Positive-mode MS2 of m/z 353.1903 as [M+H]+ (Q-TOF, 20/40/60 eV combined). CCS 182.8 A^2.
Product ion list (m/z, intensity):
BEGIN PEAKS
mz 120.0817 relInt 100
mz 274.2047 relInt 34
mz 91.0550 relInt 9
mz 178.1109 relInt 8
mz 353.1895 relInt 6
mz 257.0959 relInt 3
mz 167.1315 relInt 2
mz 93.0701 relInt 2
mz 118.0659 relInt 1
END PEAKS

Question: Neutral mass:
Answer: 352.1821
Question: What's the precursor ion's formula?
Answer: C18H29N2O3S+
Question: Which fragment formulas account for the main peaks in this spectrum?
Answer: 274.2047 C17H26N2O+; 257.0959 C11H17N2O3S+; 178.1109 C10H14N2O+; 120.0817 C8H10N+; 91.0550 C7H7+
Question: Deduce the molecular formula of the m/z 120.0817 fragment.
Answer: C8H10N+
Question: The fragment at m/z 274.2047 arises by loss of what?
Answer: CH3O2S
Question: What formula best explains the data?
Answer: C18H28N2O3S
Question: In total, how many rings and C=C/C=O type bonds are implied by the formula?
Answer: 6
Question: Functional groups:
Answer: amide; aniline nitrogen; sulfonamide; benzene ring
Question: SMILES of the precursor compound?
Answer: Cc1ccccc1N(CC(=O)N(C)C1CCCCCC1)S(C)(=O)=O
